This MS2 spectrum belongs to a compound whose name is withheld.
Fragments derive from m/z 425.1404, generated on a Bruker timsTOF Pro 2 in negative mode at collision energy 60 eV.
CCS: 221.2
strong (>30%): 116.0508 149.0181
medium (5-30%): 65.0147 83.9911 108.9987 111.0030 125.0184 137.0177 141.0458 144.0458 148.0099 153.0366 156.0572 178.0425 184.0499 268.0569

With [M-H]- as the ion type, we get M = 425.1404 + 1.0073 = 426.1477.
Accurate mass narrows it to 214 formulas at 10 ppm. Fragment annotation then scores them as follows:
C20H28ClN2O4P +0.4 ppm, 100%
C20H22N6O3S +0.6 ppm, 100%
C18H24F2N6S2 +1.1 ppm, 100%
C17H23FN6O4S -2.1 ppm, 100%
Fragment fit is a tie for C20H22N6O3S and C18H24F2N6S2. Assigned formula C20H22N6O3S (+0.6 ppm, RDBE 13).
Identify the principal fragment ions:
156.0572 C9H6N3-, loss of C11H15N3O3S
149.0181 C7H5N2S-, loss of C13H16N4O3
137.0177 C6H5N2S-, loss of C14H16N4O3
125.0184 C5H5N2S-, loss of C15H16N4O3
111.0030 C4H3N2S-, loss of C16H18N4O3
108.9987 C5H3NS-, loss of C15H18N5O3
83.9911 C3H2NS-, loss of C17H19N5O3
Substructures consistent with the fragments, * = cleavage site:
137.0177 *c1nc2c(s1)CN(*)CC2
Our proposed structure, CC(C)(C)OC(=O)N1CCc2nc(NC(=O)c3cn(-c4ccccc4)nn3)sc2C1, matches the formula C20H22N6O3S.
